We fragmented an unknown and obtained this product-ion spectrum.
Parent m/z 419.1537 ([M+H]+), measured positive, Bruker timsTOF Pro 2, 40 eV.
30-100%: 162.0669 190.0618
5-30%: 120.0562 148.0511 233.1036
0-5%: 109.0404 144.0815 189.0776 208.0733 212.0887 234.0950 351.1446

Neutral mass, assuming [M+H]+: 419.1537 - 1.0073 = 418.1464 Da.
188 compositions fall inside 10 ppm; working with C20H20F2N4O4 (+2.8 ppm; RDBE 12).
Key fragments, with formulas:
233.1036 C11H13N4O2+, loss of C9H8F2O2
212.0887 C11H12F2NO+, loss of C9H9N3O3
189.0776 C9H9N4O+, loss of C11H12F2O3
148.0511 C7H6N3O+, loss of C13H15F2NO3
120.0562 C6H6N3+, loss of C14H15F2NO4
Structure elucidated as Cc1oc(-c2cnn(C)c2)nc1C(=O)N1CCOC(c2cccc(OC(F)F)c2)C1; its formula is C20H20F2N4O4.
